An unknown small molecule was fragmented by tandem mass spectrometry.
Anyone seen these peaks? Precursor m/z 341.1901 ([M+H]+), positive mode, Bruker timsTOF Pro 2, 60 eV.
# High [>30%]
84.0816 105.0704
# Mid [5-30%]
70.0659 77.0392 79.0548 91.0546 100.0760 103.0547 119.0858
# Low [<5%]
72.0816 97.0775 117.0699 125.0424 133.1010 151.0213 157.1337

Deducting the [M+H]+ adduct from the precursor gives 341.1901 - 1.0073 = 340.1828 Da.
Mass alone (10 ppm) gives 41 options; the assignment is C17H28N2O3S, error +2.2 ppm, RDBE 5.
Consistent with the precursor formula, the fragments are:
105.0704 C8H9+, loss of C9H20N2O3S
103.0547 C8H7+, loss of C9H22N2O3S
100.0760 C5H10NO+, loss of C12H19NO2S
91.0546 C7H7+, loss of C10H22N2O3S
84.0816 C5H10N+, loss of C12H19NO3S
77.0392 C6H5+, loss of C11H24N2O3S; phenyl
70.0659 C4H8N+, loss of C13H21NO3S
Here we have 2-{[2-(2,5-dimethylbenzenesulfonyl)ethyl](ethyl)amino}-N-(propan-2-yl)acetamide, C17H28N2O3S, whose SMILES is CCN(CCS(=O)(=O)c1cc(C)ccc1C)CC(=O)NC(C)C.
